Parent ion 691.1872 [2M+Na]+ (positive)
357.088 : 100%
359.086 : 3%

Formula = C16H18N2O4S
Rdbe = 9
Instrument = Bruker timsTOF Pro 2
Collision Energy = 20 eV
Ccs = 243.2
